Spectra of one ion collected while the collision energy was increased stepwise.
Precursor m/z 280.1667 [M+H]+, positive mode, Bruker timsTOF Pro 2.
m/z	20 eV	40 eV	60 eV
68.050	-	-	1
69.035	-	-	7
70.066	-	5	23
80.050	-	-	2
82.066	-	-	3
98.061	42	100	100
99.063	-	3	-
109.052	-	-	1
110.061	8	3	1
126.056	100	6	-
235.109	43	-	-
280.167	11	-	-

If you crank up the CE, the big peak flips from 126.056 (C6H8NO2+) to 98.061 (C5H8NO+).
1. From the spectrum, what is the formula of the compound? C14H21N3O3
2. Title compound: N-[2-(dimethylamino)-2-(furan-2-yl)ethyl]-2-(2-oxopyrrolidin-1-yl)acetamide
3. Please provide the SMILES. CN(C)C(CNC(=O)CN1CCCC1=O)c1ccco1
